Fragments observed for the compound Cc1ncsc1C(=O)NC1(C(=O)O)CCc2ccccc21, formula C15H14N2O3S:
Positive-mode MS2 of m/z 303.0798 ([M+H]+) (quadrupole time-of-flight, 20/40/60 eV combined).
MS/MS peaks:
    143.028; 100 <C5H7N2OS+>
    303.081; 89 <C15H15N2O3S+>
    100.022; 73 <C4H6NS+>
    115.055; 38 <C9H7+>
    257.075; 38 <C14H13N2OS+>
    133.065; 30 <C9H9O+>
    161.060; 16 <C10H9O2+>
    73.012; 15
    126.001; 14 <C5H4NOS+>
    117.071; 7 <C9H9+>
    158.060; 6 <C10H8NO+>
    105.071; 4 <C8H9+>
    132.081; 4 <C9H10N+>
    91.055; 3 <C7H7+>
    103.055; 3 <C8H7+>
    98.007; 2 <C4H4NS+>
